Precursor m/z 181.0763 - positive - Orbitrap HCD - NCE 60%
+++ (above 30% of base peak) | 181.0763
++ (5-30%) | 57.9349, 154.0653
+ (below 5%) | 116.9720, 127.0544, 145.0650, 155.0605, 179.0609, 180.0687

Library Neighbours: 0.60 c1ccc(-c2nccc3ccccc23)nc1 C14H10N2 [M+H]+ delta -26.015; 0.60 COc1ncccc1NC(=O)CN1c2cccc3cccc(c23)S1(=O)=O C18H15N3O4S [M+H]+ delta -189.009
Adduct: [M+H]+
Candidate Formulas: C12H8N2 (+1.5 ppm), C9H9FN2O (-4.8 ppm)
Formula: C12H8N2
Class: Phenanthrolines
Smiles: c1cnc2c(c1)ccc1cccnc12
Name: 1,10-phenanthroline
